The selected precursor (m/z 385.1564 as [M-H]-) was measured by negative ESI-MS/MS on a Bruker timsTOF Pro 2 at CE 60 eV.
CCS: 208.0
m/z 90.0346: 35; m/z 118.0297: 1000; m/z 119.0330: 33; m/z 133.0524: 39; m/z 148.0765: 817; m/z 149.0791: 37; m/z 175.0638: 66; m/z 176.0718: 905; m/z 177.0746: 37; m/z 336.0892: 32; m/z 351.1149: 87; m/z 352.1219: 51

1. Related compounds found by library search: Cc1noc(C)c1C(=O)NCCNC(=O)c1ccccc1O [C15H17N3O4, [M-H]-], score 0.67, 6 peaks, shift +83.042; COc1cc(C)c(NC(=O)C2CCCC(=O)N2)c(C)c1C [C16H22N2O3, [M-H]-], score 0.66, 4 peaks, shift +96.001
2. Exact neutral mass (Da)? 386.1630
3. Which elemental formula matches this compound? C24H22N2O3
4. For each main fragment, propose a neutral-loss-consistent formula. 351.1149 C23H15N2O2-; 176.0718 C10H10NO2-; 175.0638 C10H9NO2-; 148.0765 C9H10NO-; 118.0297 C7H4NO-
5. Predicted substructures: amide; methoxy; nitrile; benzene ring
6. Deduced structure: COc1cc(C)c(NC(=O)c2cccc(Oc3ccc(C#N)cc3)c2)c(C)c1C
